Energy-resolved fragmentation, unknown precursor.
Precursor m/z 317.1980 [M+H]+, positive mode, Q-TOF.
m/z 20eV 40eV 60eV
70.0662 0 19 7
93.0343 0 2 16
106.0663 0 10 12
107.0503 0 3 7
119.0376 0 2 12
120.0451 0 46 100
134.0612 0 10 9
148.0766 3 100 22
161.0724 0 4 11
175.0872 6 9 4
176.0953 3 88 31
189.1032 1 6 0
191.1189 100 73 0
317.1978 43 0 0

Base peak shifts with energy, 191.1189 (C11H15N2O+) first, then 120.0451 (C7H6NO+) at the top of the ramp.
Which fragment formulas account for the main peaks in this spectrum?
191.1189 C11H15N2O+, 176.0953 C10H12N2O+, 161.0724 C9H9N2O+, 148.0766 C9H10NO+, 120.0451 C7H6NO+, 106.0663 C7H8N+, 93.0343 C6H5O+, 70.0662 C4H8N+
Anyone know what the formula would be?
C17H24N4O2
Putative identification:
2-{4-[(5-tert-butyl-1,2,4-oxadiazol-3-yl)methyl]piperazin-1-yl}phenol
Any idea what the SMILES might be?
CC(C)(C)c1nc(CN2CCN(c3ccccc3O)CC2)no1
